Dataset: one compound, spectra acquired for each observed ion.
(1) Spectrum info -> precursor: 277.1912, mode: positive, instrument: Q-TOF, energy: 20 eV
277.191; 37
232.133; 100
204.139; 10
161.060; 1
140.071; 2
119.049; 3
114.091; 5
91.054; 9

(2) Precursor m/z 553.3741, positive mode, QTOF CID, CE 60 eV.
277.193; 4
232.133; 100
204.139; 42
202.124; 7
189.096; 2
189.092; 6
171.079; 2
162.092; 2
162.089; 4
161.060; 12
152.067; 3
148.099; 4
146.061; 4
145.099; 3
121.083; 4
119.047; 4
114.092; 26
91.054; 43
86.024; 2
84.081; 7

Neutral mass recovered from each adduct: 276.1839 from 277.1912 as [M+H]+, 276.1834 from 553.3741 as [2M+H]+.
FORMULA	C16H24N2O2
FRAGMENTS	from the [M+H]+ precursor, 232.133 C14H18NO2+; 204.139 C13H18NO+; 119.049 C8H7O+; 114.091 C6H12NO+; 91.054 C7H7+
SMILES	CC1COCCN(C(=O)c2ccc(CN(C)C)cc2)C1
NAME	dimethyl({[4-(6-methyl-1,4-oxazepane-4-carbonyl)phenyl]methyl})amine
